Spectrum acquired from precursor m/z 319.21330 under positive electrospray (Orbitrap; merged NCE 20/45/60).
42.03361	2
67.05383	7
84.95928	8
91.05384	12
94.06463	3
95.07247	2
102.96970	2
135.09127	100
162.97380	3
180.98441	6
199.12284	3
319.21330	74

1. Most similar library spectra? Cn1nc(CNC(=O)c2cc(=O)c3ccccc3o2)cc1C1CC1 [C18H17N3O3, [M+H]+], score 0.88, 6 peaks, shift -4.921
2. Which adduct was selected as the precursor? [M+H]+
3. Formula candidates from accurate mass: C17H26N4O2 (+1.4 ppm), C14H27FN4O3 (-2.2 ppm), C17H34OS2 (+2.9 ppm), C12H27ClN8 (+4.1 ppm); 7 CHNOPSFCl formulas within 5 ppm
4. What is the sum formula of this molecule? C17H26N4O2
5. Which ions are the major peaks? 135.09127 C8H11N2+
6. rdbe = 7
7. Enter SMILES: Cn1nc2c(c1CN1CCOC(C(=O)N3CCCC3)C1)CCC2
